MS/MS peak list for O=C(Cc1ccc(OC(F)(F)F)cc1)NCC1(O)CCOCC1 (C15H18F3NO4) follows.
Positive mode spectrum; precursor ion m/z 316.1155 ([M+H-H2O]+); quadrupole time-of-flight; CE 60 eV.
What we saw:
- S [>30%]: 109.045, 175.037 [C8H6F3O+]
- M [5-30%]: 67.055 [C5H7+], 68.995 [CF3+], 77.039 [C6H5+], 79.054 [C6H7+], 81.058 [C5H7N+], 83.029, 84.081 [C5H10N+], 96.081 [C6H10N+], 97.065 [C6H9O+]
- W [<5%]: 68.050 [C4H6N+], 80.050 [C5H6N+], 127.035 [C7H5F2+]
CCS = 172.9
